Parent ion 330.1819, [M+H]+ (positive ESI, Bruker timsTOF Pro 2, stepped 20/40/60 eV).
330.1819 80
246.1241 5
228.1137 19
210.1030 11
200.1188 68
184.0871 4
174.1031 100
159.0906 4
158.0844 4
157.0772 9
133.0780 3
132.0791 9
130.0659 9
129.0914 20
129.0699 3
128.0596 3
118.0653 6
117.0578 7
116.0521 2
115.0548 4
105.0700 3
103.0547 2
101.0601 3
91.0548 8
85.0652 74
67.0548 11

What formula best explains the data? C18H23N3O3. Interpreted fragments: 228.1137 C13H14N3O+, 210.1030 C13H12N3+, 200.1188 C12H14N3+, 174.1031 C10H12N3+, 157.0772 C10H9N2+, 129.0914 C7H13O2+, 85.0652 C5H9O+, 67.0548 C5H7+. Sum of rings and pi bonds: 9. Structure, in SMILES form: Cc1ccccc1-c1cc(NC(=O)C(C)OCC2CCCO2)[nH]n1.
